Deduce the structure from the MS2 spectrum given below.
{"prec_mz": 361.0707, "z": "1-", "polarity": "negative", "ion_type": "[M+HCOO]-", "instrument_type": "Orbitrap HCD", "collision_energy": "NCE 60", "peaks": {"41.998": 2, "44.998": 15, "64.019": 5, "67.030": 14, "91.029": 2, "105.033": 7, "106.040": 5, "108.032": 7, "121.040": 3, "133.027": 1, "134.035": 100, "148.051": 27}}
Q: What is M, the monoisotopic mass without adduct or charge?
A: 316.0727
Q: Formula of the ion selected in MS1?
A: C16H14ClN4O4-
Q: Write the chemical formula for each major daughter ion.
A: 106.040 C5H4N3-, 105.033 C5H3N3-
Q: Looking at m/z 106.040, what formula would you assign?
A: C5H4N3-
Q: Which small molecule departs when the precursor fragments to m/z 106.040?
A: C11H10ClNO4
Q: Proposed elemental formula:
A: C15H13ClN4O2
Q: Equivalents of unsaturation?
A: 11
Q: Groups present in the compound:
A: amide, benzene ring, pyrazole, aryl chloride
Q: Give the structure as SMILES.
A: O=C(Cn1ccn2nccc2c1=O)NCc1ccc(Cl)cc1
